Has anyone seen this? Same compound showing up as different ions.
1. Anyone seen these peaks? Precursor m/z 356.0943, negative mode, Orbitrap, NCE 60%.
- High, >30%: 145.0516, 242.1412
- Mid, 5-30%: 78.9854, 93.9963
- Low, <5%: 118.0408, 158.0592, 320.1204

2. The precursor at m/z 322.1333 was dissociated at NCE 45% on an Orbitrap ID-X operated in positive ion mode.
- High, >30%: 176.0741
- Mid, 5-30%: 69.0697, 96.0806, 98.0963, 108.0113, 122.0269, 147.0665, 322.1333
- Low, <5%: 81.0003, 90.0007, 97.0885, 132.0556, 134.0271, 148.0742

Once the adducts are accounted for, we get 321.1249 from 356.0943 as [M+Cl]-; 321.1260 from 322.1333 as [M+H]+.
{"formula": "C14H19N5O2S", "fragments": "from the [M+Cl]- precursor, 242.1412 C13H16N5-; 158.0592 C8H6N4-; 145.0516 C7H5N4-; 93.9963 CH4NO2S-; 78.9854 CH3O2S-", "smiles": "CS(=O)(=O)N1CCC(CNc2ncnc3cnccc23)CC1"}
